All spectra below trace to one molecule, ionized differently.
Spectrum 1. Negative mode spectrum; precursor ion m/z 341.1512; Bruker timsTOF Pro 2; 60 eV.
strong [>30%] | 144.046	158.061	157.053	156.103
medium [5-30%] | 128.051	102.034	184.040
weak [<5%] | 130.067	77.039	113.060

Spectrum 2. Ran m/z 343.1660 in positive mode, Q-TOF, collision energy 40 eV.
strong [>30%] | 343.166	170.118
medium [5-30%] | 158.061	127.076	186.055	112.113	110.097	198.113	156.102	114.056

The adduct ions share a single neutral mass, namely 342.1585 from 341.1512 as [M-H]-; 342.1587 from 343.1660 as [M+H]+.
FORMULA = C19H22N2O4
FRAGMENTS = from the [M+H]+ precursor, 186.055 C11H8NO2+; 170.118 C9H16NO2+; 158.061 C10H8NO+; 127.076 C7H11O2+; 112.113 C7H14N+
SMILES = CC(C)C1(C(=O)O)CCN(C(=O)Cn2ccc(=O)c3ccccc32)C1
